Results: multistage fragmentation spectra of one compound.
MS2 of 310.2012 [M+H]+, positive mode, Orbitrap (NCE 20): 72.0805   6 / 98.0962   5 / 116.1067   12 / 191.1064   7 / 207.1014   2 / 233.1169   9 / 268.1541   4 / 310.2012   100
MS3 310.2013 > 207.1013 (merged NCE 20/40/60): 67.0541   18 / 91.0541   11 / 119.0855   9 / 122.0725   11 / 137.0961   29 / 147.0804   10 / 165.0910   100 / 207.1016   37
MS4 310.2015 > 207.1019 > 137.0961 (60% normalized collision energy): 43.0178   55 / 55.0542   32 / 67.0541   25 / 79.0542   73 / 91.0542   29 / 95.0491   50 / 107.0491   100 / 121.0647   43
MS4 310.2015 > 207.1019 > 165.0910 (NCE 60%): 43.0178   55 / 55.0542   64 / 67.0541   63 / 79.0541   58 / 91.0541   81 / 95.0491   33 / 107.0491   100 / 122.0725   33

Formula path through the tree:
C17H28NO4+ -(C5H13NO)-> C12H15O3+ -(C3H2O2)-> C9H13O+
C17H28NO4+ -(C5H13NO)-> C12H15O3+ -(C2H2O)-> C10H13O2+
formula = C17H27NO4
class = Phenol esters
smiles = CC(=O)Oc1c(C)cc(OCC(O)CNC(C)C)c(C)c1C
name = Metipranolol
